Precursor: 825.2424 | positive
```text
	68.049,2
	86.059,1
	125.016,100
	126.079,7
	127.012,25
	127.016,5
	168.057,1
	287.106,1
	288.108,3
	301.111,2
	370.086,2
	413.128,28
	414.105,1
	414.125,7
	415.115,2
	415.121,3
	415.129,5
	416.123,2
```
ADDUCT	[2M+H]+
FORMULA	C22H21ClN2O4
FRAGMENTS	126.079 C6H10N2O+, 125.016 C7H6Cl+
DIAGNOSTIC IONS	125.016 = chlorobenzyl
NAME	7-(2-{4-[(4-chlorophenyl)methyl]piperazin-1-yl}-2-oxoethoxy)-2H-chromen-2-one
SMILES	O=C(COc1ccc2ccc(=O)oc2c1)N1CCN(Cc2ccc(Cl)cc2)CC1
INSTRUMENT	Bruker timsTOF Pro 2
COLLISION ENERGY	60 eV
CCS	266.0
